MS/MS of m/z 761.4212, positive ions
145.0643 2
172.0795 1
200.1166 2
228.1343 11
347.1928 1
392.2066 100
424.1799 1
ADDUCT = [2M+Na]+
FORMULA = C20H27N5O2
PRECURSOR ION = C40H54N10NaO4+
SMILES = CCOc1ccccc1NC(=O)CN1CCCC(c2nncn2C2CC2)C1
INSTRUMENT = Bruker timsTOF Pro 2
COLLISION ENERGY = 60 eV
CCS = 273.0
